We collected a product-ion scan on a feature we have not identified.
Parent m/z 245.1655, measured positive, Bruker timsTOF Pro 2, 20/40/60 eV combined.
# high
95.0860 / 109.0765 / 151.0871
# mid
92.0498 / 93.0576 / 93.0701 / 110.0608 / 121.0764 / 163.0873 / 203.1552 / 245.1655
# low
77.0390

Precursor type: [M+H]+
Neutral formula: C15H20N2O
What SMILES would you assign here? CC(=O)Nc1cccc(NC2CCCC3CC32)c1
